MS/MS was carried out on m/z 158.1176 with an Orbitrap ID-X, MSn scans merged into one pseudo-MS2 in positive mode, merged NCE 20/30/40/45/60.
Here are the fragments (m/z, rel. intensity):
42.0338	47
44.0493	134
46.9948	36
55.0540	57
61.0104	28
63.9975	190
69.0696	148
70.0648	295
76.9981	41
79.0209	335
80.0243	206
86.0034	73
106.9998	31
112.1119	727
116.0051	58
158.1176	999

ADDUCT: [M+H]+
FORMULA: C8H15NO2
GROUPS: carboxylic acid; tertiary amine; piperidine
SMILES: CC1CCN(CC(=O)O)CC1
